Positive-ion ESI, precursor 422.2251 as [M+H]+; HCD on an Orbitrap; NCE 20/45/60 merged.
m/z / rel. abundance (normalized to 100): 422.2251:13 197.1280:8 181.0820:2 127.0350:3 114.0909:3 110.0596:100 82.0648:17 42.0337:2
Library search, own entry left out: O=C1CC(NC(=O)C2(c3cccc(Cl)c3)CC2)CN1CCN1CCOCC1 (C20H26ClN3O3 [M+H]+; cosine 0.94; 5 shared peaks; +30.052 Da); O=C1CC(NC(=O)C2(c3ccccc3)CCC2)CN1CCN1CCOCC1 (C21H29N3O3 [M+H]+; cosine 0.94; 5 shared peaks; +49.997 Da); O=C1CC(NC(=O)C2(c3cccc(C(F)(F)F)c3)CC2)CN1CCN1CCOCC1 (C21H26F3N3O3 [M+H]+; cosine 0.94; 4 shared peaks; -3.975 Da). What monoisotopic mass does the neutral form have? 421.2177. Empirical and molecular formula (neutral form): C22H29F2N3O3. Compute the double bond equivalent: 9. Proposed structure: C1COCCN1CCN1CC(NC(=O)C2(c3ccc(F)cc3F)CCCC2)CC1=O.
